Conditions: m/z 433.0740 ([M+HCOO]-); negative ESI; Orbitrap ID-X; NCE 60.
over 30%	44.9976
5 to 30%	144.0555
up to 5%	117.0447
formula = C18H17ClN4O2S
smiles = Cc1ccc(Cl)cc1S(=O)(=O)N1CC(n2cc(-c3ccccc3)nn2)C1
